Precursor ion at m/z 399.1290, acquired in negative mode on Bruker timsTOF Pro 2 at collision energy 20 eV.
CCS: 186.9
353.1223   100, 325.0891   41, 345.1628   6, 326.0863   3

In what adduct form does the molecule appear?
[M+HCOO]-
Mass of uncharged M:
354.1304
Identify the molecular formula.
C16H17F3N4O2
Assign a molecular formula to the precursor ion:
C17H18F3N4O4-
What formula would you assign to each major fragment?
353.1223 C16H16F3N4O2-
Which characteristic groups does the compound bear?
amide; benzene ring; trifluoromethyl
Proposed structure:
Cn1cnn(CC(=O)NC2(c3cccc(C(F)(F)F)c3)CCC2)c1=O
Library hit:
2-(4-methyl-5-oxo-4,5-dihydro-1H-1,2,4-triazol-1-yl)-N-{1-[3-(trifluoromethyl)phenyl]cyclobutyl}acetamide
